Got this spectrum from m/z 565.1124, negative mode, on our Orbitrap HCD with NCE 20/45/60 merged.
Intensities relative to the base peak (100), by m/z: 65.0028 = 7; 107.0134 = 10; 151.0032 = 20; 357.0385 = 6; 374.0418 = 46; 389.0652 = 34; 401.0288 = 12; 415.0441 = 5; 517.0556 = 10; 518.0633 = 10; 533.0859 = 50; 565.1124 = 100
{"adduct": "[M-H]-", "neutral_mass": "566.1213", "formula": "C32H22O10", "fragments": "533.0859 C31H17O9-, 518.0633 C30H14O9-, 517.0556 C30H13O9-, 415.0441 C23H11O8-, 151.0032 C7H3O4-", "diagnostic_ions": "151.0032 = flavonoid A-ring RDA ion (1,3A-)", "class": "Phenylpropanoids and polyketides > Flavonoids > Biflavonoids and polyflavonoids", "np_class": "Shikimates and Phenylpropanoids > Flavonoids > Flavones", "name": "Isoginkgetin", "smiles": "COc1ccc(-c2cc(=O)c3c(O)cc(O)c(-c4cc(-c5cc(=O)c6c(O)cc(O)cc6o5)ccc4OC)c3o2)cc1"}
